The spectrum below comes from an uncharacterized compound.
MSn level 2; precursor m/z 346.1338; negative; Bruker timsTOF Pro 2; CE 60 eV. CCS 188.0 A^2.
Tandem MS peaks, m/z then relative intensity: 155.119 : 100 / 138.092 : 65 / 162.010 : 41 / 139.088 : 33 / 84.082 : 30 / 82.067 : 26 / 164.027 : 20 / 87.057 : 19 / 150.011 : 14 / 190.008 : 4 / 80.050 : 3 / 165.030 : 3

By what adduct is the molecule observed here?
[M-H]-
Precursor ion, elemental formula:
C18H21ClN3O2-
Formula:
C18H22ClN3O2
Please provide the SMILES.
CC(NC(=O)Cc1c[nH]c2cc(Cl)ccc12)C(=O)NC1CCCC1
